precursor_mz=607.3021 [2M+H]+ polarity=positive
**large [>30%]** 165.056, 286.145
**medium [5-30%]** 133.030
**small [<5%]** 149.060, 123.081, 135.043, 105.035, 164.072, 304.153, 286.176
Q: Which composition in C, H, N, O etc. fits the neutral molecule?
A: C17H21NO4
Q: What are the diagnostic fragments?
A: 135.043 = methylenedioxybenzyl or methoxybenzoyl; 105.035 = benzoyl
Q: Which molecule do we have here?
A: 5-[({bicyclo[4.1.0]heptan-7-yl}formamido)methyl]-2-methoxybenzoic acid
Q: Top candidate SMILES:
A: COc1ccc(CNC(=O)C2C3CCCCC32)cc1C(=O)O
Q: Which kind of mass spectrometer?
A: Bruker timsTOF Pro 2
Q: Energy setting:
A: 60 eV
Q: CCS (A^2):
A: 239.5
